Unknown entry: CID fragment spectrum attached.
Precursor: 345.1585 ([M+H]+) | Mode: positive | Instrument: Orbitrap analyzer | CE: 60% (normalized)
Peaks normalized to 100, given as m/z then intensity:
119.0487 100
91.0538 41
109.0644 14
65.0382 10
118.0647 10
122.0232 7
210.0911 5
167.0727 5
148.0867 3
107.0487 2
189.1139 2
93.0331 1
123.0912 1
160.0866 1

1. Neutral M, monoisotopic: 344.1525
2. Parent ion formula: C22H21N2O2+
3. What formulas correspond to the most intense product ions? 122.0232 C6H4NO2+, 119.0487 C8H7O+, 118.0647 C8H8N+, 91.0538 C7H7+, 65.0382 C5H5+
4. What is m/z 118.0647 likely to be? C8H8N+
5. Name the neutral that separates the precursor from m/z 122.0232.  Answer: C16H17N
6. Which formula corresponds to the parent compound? C22H20N2O2
7. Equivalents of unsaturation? 14
8. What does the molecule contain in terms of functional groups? amide; benzene ring; furan
9. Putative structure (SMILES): Cc1ccc(C2=NN(C(=O)c3ccccc3C)C(c3ccco3)C2)cc1
10. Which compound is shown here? 5-(2-furyl)-1-(2-methylbenzoyl)-3-(4-methylphenyl)-4,5-dihydro-1H-pyrazole
